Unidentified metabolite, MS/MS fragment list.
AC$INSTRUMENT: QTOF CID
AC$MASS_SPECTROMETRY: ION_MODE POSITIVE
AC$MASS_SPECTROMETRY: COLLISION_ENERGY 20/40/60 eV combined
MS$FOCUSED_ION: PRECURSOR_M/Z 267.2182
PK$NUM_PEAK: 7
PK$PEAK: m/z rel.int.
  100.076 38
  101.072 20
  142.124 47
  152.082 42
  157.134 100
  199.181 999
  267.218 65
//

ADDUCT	[M+H]+
NEUTRAL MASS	266.2107
FORMULA	C14H26N4O
NAME	1-[3-(1H-imidazol-1-yl)propyl]-3-(2-methylpropyl)-3-(propan-2-yl)urea
SMILES	CC(C)CN(C(=O)NCCCn1ccnc1)C(C)C
